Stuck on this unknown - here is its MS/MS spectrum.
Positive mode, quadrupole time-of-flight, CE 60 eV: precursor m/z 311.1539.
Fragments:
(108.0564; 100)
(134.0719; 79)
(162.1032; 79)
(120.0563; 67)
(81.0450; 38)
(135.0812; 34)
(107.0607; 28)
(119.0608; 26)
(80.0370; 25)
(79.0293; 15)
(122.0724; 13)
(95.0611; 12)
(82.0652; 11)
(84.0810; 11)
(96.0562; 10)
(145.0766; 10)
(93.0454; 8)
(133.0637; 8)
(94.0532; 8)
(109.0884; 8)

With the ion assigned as [M+H]+, the free molecule has mass 311.1539 - 1.0073 = 310.1466.
Of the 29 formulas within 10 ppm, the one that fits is C14H22N4O2S (+0.9 ppm, RDBE 6).
Here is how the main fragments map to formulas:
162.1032 C9H12N3+, loss of C5H11NO2S
134.0719 C7H8N3+, loss of C7H15NO2S
120.0563 C6H6N3+, loss of C8H17NO2S
108.0564 C5H6N3+, loss of C9H17NO2S
81.0450 C4H5N2+, loss of C10H18N2O2S
Answer: C14H22N4O2S, O=S(=O)(NC1CCCC1)C1CCCN(c2cnccn2)C1
